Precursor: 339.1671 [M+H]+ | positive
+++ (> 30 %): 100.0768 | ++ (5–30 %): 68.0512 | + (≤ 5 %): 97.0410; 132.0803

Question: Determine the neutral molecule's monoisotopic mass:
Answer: 338.1590
Question: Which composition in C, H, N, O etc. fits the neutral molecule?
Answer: C15H22N4O5
Question: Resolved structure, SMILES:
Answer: COC1CC(C(=O)N2CC(OCc3nc(C)no3)C2)N(C(C)=O)C1
Question: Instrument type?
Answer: Bruker timsTOF Pro 2
Question: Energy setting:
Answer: 60 eV
Question: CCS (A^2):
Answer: 176.5
